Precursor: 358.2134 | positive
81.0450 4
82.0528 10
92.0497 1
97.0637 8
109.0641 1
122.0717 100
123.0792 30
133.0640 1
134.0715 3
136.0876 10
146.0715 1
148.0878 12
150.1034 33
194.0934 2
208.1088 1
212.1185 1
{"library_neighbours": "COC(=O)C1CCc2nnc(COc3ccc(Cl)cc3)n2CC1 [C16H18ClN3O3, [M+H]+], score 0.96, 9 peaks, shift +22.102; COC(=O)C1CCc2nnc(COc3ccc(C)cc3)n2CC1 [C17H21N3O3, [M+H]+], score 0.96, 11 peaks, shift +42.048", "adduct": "[M+H]+", "formula": "C20H27N3O3", "fragments": "150.1034 C8H12N3+, 123.0792 C8H11O+, 122.0717 C6H8N3+", "name": "methyl 3-{[5-methyl-2-(propan-2-yl)phenoxy]methyl}-5H,6H,7H,8H,9H-[1,2,4]triazolo[4,3-a]azepine-7-carboxylate", "smiles": "COC(=O)C1CCc2nnc(COc3cc(C)ccc3C(C)C)n2CC1", "instrument": "Bruker timsTOF Pro 2", "collision_energy": "60 eV", "ccs": "193.7"}
